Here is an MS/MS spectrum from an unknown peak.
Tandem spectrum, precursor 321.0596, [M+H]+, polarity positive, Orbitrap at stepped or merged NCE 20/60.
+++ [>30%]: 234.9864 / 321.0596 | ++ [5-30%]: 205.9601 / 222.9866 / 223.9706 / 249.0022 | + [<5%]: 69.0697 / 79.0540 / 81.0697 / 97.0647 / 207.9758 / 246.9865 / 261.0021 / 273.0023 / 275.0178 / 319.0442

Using [M+H]+, the arithmetic 321.0596 - 1.0073 gives 320.0523 Da for M.
Allowing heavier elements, C15H17BrN2O fits at -0.3 ppm (RDBE 8).
Observed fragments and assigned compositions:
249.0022 C11H10BrN2+, loss of C4H8O
234.9864 C10H8BrN2+, loss of C5H10O
222.9866 C9H8BrN2+, loss of C6H10O
205.9601 C9H5BrN+, loss of C6H13NO
79.0540 C6H7+, loss of C9H11BrN2O
Matched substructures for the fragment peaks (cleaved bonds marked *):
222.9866 *N(*)c1ccc2ccc(Br)cc2n1
205.9601 *c1ccc2ccc(Br)cc2n1
The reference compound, OCC1CCN(c2ccc3ccc(Br)cc3n2)CC1, has the formula C15H17BrN2O.
